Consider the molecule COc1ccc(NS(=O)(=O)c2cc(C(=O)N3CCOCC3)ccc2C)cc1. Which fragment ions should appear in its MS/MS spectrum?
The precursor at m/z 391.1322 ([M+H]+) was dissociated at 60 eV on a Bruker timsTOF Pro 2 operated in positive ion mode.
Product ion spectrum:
over 30%: [90.0465, 108.0447, 118.0418, 122.0606, 123.0680]
5 to 30%: [80.0497, 89.0386, 95.0493, 199.0632, 214.0872]
up to 5%: [182.0626, 197.0840]
Ion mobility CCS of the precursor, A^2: 186.7
